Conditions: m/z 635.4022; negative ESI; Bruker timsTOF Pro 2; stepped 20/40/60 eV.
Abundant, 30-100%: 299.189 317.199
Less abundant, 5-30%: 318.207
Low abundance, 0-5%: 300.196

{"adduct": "[2M-H]-", "formula": "C17H26N4O2", "fragments": "317.199 C17H25N4O2-; 299.189 C17H23N4O-", "groups": "amide; pyrazole", "smiles": "NC(=O)C1(NC(=O)c2cc(C3CCCCC3)n[nH]2)CCCCC1", "name": "N-(1-carbamoylcyclohexyl)-3-cyclohexyl-1H-pyrazole-5-carboxamide"}
